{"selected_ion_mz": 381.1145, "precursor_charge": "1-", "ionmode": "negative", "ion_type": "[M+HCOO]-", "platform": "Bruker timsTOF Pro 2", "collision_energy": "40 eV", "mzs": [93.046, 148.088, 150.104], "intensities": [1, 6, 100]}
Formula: C16H18ClFN4O
Which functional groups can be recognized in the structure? urea; benzene ring; piperidine; pyrazole; aryl fluoride; aryl chloride
Output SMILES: O=C(NCc1ccc(Cl)cc1F)N1CCC(c2ccn[nH]2)CC1
